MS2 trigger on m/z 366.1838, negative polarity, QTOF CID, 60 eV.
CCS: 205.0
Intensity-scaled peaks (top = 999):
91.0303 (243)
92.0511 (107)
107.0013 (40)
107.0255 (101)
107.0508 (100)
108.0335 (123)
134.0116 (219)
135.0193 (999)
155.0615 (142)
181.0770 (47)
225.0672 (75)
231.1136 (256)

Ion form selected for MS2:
[M-H]-
Provide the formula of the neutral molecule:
C21H25N3O3
Annotated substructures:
urea, benzene ring, pyridine, pyrrolidine
Deduced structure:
Cc1ccc(Oc2ccc(NC(=O)N3CCC(C4CCOC4)C3)cn2)cc1
